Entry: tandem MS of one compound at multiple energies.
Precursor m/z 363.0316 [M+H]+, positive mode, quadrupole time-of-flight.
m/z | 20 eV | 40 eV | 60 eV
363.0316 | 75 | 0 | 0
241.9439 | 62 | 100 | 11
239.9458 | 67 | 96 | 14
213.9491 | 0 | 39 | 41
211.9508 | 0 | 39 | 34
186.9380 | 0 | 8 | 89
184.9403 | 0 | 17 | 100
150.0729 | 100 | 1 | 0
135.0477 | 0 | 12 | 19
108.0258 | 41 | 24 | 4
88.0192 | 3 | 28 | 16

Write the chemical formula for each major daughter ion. 239.9458 C9H4BrFNO+, 211.9508 C8H4BrFN+, 150.0729 C6H10F2NO+, 135.0477 C8H6FN+, 108.0258 C3H4F2NO+, 88.0192 C3H3FNO+
Molecular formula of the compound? C14H14BrF3N2O
Identify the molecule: 6-bromo-N-(2,2-difluoroethyl)-4-fluoro-N-propyl-1H-indole-2-carboxamide
Deduced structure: CCCN(CC(F)F)C(=O)c1cc2c(F)cc(Br)cc2[nH]1
